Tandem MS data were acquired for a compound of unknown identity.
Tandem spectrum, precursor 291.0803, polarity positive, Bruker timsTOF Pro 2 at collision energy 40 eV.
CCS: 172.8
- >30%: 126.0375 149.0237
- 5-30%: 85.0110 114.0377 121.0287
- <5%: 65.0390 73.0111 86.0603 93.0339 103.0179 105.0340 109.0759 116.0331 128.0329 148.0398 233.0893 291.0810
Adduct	[M+H]+
Formula	C14H14N2O3S
Smiles	Cc1nc(C)c(CNC(=O)c2ccc(C(=O)O)cc2)s1
